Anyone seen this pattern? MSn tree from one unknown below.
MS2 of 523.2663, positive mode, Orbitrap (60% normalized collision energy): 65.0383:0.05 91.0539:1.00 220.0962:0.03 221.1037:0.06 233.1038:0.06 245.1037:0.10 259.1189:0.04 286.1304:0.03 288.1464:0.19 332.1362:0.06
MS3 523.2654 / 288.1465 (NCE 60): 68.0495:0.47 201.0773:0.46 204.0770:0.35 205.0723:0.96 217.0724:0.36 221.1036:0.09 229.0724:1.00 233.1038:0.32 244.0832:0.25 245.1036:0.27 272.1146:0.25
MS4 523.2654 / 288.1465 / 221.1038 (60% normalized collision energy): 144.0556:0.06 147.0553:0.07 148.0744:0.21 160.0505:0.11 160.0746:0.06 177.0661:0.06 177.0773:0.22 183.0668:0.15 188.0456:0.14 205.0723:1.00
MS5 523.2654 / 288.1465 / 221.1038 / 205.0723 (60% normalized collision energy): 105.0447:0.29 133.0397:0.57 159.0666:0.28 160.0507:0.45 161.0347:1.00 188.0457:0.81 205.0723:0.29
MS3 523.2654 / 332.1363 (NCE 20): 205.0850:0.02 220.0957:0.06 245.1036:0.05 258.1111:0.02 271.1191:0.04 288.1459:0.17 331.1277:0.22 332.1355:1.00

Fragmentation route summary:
C27H35N6O5+, minus C13H17NO3 gives C14H18N5O2+, minus C4H5N gives C10H13N4O2+, minus CH4 gives C9H9N4O2+
C27H35N6O5+, minus C12H17NO gives C15H18N5O4+
So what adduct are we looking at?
[M+H]+
What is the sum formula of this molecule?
C27H34N6O5
Can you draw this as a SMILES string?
COc1cc2nc(N3CCN(C(=O)OCc4ccccc4)C(C(=O)NC(C)(C)C)C3)nc(N)c2cc1OC
